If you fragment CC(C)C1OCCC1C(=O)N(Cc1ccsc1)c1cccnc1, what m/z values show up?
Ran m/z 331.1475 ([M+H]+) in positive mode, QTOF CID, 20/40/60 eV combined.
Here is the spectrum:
>30% | 97.011 [C5H5S+] 121.040 [C6H5N2O+] 331.148 [C18H23N2O2S+]
5-30% | 191.065 [C10H11N2S+]
<5% | 192.054 217.044 [C11H9N2OS+]
